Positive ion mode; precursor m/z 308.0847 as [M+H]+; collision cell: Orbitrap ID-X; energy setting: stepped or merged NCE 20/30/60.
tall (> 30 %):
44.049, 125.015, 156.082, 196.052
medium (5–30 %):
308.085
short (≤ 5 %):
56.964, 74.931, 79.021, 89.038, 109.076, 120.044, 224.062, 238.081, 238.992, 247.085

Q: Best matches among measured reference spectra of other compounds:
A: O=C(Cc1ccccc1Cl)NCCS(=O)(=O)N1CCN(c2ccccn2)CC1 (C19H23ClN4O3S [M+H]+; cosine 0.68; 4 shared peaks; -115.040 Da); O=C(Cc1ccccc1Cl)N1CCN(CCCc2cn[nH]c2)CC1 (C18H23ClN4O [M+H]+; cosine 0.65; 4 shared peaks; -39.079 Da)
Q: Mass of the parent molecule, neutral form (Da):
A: 307.0775
Q: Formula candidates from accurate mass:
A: C16H15ClFNO2 (-0.4 ppm), C9H14F5N3OS (-1.1 ppm), C11H12F3N3O4 (-1.8 ppm); 24 CHNOPSFCl formulas within 5 ppm
Q: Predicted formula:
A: C16H15ClFNO2
Q: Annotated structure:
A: c1cc(CC(=O)NCCOc2ccc(F)cc2)ccc1Cl
